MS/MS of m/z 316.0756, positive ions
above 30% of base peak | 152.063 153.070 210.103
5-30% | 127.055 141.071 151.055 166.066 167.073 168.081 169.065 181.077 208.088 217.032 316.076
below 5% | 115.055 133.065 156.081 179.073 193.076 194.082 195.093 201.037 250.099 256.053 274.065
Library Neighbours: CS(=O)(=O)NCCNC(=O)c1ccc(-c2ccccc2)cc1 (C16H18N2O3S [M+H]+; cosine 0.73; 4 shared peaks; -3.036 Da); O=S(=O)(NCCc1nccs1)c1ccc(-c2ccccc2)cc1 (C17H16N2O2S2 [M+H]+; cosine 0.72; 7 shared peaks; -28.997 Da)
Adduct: [M+H]+
Neutral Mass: 315.0678
Formula: C15H13N3O3S
Fragments: 274.065 C13H12N3O2S+; 217.032 C12H9O2S+; 153.070 C12H9+; 152.063 C12H8+; 151.055 C12H7+
Groups: sulfonamide; benzene ring
Smiles: Cc1nc(NS(=O)(=O)c2ccc(-c3ccccc3)cc2)no1
Instrument: Bruker timsTOF Pro 2
Collision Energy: stepped 20/40/60 eV
Ccs: 175.5
